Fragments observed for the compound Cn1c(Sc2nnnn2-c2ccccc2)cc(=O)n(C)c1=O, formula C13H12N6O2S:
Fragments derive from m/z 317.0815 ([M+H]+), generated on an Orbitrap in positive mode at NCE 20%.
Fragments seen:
69.0445(2)
97.0395(6) C4H5N2O+
117.0445(35)
118.0524(15)
145.0758(2)
159.0551(2)
172.0300(100) C6H8N2O2S+
198.0332(4)
230.0925(29)
231.1004(19)
256.0961(2)
257.1033(23)
